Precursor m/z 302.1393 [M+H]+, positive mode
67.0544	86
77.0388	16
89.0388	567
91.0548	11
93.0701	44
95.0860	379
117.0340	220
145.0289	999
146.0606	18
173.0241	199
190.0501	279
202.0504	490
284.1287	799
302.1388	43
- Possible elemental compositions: C17H19NO4 (+2.0 ppm), C11H21F2NO6 (-5.5 ppm), C12H25F2NOS2 (-8.4 ppm), C17H20ClN3 (-8.5 ppm); 32 CHNOPSFCl formulas within 10 ppm
- Candidate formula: C17H19NO4
- Peak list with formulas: 284.1287 C17H18NO3+, 202.0504 C11H8NO3+, 190.0501 C10H8NO3+, 173.0241 C10H5O3+, 145.0289 C9H5O2+, 117.0340 C8H5O+, 95.0860 C7H11+, 67.0544 C5H7+
- Top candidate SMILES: O=C(NCC1CCCC(O)C1)c1cc2ccccc2c(=O)o1
- Which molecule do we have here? N-[(3-hydroxycyclohexyl)methyl]-1-oxo-1H-isochromene-3-carboxamide
- Instrument: Bruker timsTOF Pro 2
- CE: 20/40/60 eV combined
- CCS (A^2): 172.9
